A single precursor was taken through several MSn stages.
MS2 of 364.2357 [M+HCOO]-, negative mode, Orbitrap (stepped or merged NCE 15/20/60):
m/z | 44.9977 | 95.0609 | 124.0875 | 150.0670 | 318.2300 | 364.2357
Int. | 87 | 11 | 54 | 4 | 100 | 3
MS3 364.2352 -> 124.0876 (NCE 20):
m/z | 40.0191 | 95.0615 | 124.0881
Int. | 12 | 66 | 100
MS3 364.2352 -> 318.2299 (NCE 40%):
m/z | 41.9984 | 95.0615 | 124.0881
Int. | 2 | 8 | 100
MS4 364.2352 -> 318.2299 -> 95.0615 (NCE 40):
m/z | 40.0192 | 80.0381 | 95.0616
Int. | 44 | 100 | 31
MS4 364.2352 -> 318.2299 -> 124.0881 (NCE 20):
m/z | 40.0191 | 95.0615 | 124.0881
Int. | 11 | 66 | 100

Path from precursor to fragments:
C18H30N5O3- -(C12H20N2O3)-> C6H10N3-
C18H30N5O3- -(CH2O2)-> C17H28N5O- -(C12H21N3O)-> C5H7N2-
C18H30N5O3- -(CH2O2)-> C17H28N5O- -(C11H18N2O)-> C6H10N3-
{"formula": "C17H29N5O", "smiles": "CCc1cc(CNC(=O)NC2CCN(C3CCCC3)CC2)[nH]n1"}
